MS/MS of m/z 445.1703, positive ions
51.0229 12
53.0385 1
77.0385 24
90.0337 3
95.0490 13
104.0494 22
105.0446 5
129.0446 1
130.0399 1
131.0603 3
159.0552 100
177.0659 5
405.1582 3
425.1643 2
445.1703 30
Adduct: [M+H]+
Candidate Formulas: C20H19F3N8O (-0.8 ppm), C33H20N2 (+0.8 ppm), C16H26FN8O2PS (+2.1 ppm), C21H24N4O7 (-3.3 ppm); 111 CHNOPSFCl formulas within 5 ppm
Formula: C20H19F3N8O
Precursor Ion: C20H20F3N8O+
Diagnostic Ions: 77.0385 = phenyl
Smiles: Cn1nc(C(=O)N2CCCN(c3ccc4nnc(C(F)(F)F)n4n3)CC2)c2ccccc21
Instrument: Orbitrap ID-X, MSn scans merged into one pseudo-MS2
Collision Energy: merged NCE 20/40/45/60
